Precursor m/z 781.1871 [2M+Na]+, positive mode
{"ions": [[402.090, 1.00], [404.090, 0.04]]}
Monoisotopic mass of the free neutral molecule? 379.0991
Elemental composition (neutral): C20H17N3O3S
Unsaturation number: 14
Instrument: Bruker timsTOF Pro 2
CE: 20 eV
Collision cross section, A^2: 270.6
